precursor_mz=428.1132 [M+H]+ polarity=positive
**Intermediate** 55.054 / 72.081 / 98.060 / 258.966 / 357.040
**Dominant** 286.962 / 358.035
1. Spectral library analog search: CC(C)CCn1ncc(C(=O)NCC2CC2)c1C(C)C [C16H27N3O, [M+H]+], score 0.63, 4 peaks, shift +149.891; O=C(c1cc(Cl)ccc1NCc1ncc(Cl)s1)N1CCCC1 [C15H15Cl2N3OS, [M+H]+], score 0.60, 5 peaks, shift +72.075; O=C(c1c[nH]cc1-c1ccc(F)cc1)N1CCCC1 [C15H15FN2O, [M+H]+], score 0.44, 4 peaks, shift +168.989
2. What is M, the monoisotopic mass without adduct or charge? 427.1058
3. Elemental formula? C18H25N3O3S3
4. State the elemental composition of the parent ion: C18H26N3O3S3+
5. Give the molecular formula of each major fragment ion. 358.035 C13H16N3O3S3+; 98.060 C5H8NO+; 55.054 C4H7+
6. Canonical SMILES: c1(C(=O)N2CCCC2)sc(-c2csc(S(=O)(=O)NC(C)(C)CC)c2)nc1C
7. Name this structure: 4-[4-METHYL-5-(PYRROLIDINE-1-CARBONYL)-1,3-THIAZOL-2-YL]-N-(2-METHYLBUTAN-2-YL)THIOPHENE-2-SULFONAMIDE
8. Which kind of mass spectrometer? Orbitrap ID-X
9. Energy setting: NCE 45
